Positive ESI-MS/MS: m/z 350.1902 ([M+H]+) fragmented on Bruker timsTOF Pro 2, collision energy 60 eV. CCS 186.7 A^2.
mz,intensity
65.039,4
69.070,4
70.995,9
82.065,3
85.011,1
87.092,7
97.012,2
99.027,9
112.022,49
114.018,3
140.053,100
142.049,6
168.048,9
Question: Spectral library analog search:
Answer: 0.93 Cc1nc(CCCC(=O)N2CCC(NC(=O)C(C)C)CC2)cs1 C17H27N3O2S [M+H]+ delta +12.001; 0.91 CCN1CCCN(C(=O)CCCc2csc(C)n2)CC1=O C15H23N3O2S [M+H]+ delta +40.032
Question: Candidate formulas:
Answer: C18H27N3O2S (+1.5 ppm), C15H25F6NO (-3.2 ppm), C20H28ClNO2 (+5.9 ppm), C15H31N3O2S2 (-8.1 ppm); 38 CHNOPSFCl formulas within 10 ppm
Question: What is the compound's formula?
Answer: C18H27N3O2S
Question: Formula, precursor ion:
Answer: C18H28N3O2S+
Question: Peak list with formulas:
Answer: 168.048 C8H10NOS+; 140.053 C7H10NS+; 112.022 C5H6NS+
Question: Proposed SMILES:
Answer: Cc1nc(CCCC(=O)N2CCN(C(=O)C3CCCC3)CC2)cs1
